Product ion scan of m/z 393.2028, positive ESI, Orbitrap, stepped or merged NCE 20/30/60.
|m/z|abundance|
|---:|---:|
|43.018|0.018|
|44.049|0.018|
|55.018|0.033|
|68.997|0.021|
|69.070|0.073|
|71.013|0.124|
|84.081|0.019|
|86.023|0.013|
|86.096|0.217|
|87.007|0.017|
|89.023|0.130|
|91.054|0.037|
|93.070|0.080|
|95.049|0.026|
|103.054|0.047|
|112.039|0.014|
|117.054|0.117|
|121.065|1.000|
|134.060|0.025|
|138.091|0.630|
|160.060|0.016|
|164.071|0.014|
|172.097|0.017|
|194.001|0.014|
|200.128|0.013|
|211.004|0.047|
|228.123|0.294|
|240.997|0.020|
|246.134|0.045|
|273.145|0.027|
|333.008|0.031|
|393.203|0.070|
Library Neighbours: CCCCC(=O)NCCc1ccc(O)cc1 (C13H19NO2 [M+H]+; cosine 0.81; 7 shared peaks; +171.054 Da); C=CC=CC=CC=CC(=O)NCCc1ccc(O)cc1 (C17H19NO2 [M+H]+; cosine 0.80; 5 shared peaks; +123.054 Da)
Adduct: [M+H]+
Formula: C20H28N2O6
Fragments: 228.123 C11H18NO4+; 138.091 C8H12NO+; 121.065 C8H9O+; 117.054 C5H9O3+; 93.070 C7H9+; 89.023 C3H5O3+; 86.096 C5H12N+; 71.013 C3H3O2+
Diagnostic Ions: 91.054 = benzyl/tropylium; 86.096 = leucine/isoleucine immonium
Groups: ester; amide; phenol; benzene ring; epoxide
Smiles: O=C(NCCc1ccc(O)cc1)C(CC(C)C)NC(=O)C1OC1C(=O)OCC
Name: JPM-OEt
